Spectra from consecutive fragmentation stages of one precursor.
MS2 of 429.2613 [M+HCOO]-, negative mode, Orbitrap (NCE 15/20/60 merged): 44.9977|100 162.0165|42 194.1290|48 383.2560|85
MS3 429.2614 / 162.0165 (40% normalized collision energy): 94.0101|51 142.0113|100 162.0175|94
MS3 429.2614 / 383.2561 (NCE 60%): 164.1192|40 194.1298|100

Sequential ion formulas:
C22H33N6O3-, minus CH2O2 gives C21H31N6O-
{"formula": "C21H32N6O", "smiles": "CCc1cc(N2CCCC(Nc3cc(COC)nc(C(C)(C)C)n3)C2)ncn1"}
